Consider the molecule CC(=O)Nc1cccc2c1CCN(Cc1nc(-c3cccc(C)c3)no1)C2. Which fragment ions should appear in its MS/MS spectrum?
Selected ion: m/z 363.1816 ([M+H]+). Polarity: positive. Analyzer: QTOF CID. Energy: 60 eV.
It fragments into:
Tall: 132.081 [C9H10N+]
Medium: 115.054 [C9H7+] / 117.058 [C8H7N+] / 174.092 [C11H12NO+]
Short: 105.070 [C8H9+] / 130.065 [C9H8N+] / 131.073 [C9H9N+] / 133.065 [C9H9O+] / 156.082 [C11H10N+] / 203.119 [C12H15N2O+]
